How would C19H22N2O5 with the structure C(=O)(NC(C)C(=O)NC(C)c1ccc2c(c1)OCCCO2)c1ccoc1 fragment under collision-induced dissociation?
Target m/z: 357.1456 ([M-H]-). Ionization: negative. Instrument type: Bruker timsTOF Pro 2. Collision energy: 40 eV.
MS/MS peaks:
67.0202:48 94.0306:54 109.0779:71 133.0534:26 138.0547:20 149.0609:65 263.1397:31 289.1204:100
Collision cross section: 193.0
